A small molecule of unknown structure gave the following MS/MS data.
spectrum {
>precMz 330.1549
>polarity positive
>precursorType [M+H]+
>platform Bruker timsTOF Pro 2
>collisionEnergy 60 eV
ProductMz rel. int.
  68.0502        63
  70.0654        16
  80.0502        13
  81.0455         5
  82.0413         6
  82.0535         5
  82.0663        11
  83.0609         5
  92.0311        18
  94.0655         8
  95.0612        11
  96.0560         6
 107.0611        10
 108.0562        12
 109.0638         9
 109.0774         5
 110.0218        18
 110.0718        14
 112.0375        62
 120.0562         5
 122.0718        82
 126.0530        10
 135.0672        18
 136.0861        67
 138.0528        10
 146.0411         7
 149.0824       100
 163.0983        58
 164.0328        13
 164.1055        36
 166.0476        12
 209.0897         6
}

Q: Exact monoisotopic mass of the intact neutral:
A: 329.1463
Q: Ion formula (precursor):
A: C14H19F3N5O+
Q: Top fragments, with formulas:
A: 149.0824 C7H9N4+; 136.0861 C7H10N3+; 122.0718 C6H8N3+; 112.0375 C3H5F3N+; 68.0502 C4H6N+
Q: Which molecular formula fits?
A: C14H18F3N5O
Q: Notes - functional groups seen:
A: lactam; tertiary amine; trifluoromethyl
Q: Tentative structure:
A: O=C1C(N2CCn3c(nnc3C3CC3)C2)CCN1CC(F)(F)F
